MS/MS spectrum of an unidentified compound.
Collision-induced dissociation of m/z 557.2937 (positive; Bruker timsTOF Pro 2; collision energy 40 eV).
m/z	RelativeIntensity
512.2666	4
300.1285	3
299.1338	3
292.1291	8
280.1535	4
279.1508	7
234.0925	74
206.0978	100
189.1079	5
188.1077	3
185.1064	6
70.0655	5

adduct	[2M+H]+
formula	C15H19FN2O2
groups	amide; benzene ring; pyrrolidine; aryl fluoride
smiles	CN(C)C(=O)C1CCCN1C(=O)Cc1ccccc1F
